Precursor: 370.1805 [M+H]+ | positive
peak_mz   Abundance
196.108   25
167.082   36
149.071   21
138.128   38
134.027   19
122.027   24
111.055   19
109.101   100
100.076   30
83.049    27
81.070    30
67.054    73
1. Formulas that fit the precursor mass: C20H26F3NS (-1.6 ppm), C17H27N3O4S (+2.7 ppm), C18H28FN3S2 (+6.4 ppm), C19H28ClNO4 (+6.9 ppm), C16H26F3NO5 (-8.4 ppm); 61 CHNOPSFCl formulas within 10 ppm
2. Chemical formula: C17H27N3O4S
3. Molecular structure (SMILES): Cc1noc(C2CCC(CN(CC3CCC4CC4C3)S(C)(=O)=O)O2)n1
4. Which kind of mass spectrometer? Bruker timsTOF Pro 2
5. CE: 40 eV
6. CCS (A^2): 186.3
